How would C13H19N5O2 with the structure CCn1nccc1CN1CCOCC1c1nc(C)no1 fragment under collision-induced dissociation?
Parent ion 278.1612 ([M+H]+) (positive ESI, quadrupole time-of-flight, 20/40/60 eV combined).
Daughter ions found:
69.045[8] [C3H5N2+]; 81.045[37] [C4H5N2+]; 98.060[5] [C5H8NO+]; 109.076[100] [C6H9N2+]; 182.093[5] [C8H12N3O2+]; 194.129[32] [C10H16N3O+]
CCS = 160.7
